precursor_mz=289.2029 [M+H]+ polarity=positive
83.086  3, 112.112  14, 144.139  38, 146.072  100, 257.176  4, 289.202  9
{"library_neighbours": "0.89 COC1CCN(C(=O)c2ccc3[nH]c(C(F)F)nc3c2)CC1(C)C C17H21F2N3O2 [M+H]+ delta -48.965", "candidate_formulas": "C13H25FN4O2 (-1.8 ppm), C16H24N4O (+2.1 ppm), C16H32S2 (+3.7 ppm), C11H24F4N4 (+6.6 ppm); 9 CHNOPSFCl formulas within 10 ppm", "formula": "C16H24N4O", "groups": "methoxy; secondary amine; benzene ring", "smiles": "n1cn(-c2ccccc2)c(CNCC(CC(C)C)OC)n1", "instrument": "Bruker timsTOF Pro 2", "collision_energy": "20 eV", "ccs": "172.5"}
